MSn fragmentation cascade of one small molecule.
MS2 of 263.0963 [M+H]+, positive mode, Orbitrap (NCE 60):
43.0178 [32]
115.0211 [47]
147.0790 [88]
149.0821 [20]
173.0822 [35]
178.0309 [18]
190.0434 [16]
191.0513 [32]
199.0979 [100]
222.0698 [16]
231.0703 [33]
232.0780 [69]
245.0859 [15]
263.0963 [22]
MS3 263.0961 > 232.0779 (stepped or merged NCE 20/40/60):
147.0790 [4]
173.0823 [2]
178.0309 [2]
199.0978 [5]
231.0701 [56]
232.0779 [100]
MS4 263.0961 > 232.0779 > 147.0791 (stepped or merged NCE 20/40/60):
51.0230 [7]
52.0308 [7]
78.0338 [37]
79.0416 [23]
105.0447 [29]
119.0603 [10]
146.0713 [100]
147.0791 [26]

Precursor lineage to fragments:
C12H15N4OS+ -(CH3O)-> C11H12N4S+
Which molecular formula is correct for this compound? C12H14N4OS. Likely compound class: Diazines / Pyrimidines and pyrimidine derivatives. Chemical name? Thiochrome. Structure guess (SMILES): CC1=C(CCO)SC2=Nc3nc(C)ncc3CN21.
